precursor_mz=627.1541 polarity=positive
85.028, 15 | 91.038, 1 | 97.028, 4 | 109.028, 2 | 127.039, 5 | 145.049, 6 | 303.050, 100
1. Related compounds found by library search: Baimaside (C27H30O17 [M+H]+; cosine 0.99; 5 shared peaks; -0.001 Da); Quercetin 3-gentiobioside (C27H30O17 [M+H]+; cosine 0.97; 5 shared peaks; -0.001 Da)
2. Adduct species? [M+H]+
3. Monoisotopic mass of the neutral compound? 626.1483
4. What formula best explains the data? C27H30O17
5. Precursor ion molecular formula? C27H31O17+
6. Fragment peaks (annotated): 303.050 C15H11O7+; 145.049 C6H9O4+; 127.039 C6H7O3+; 97.028 C5H5O2+; 85.028 C4H5O2+
7. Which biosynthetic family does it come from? Shikimates and Phenylpropanoids; Flavonoids; Flavonols
8. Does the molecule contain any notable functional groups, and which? phenol, alcohol, glycoside, benzene ring
9. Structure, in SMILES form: O=c1c(OC2OC(CO)C(OC3OC(CO)C(O)C(O)C3O)C(O)C2O)c(-c2ccc(O)c(O)c2)oc2cc(O)cc(O)c12
10. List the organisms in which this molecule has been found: Prunus persica, Prunus dulcis, Prunus avium
11. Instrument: Orbitrap ID-X
12. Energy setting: 30% (normalized)
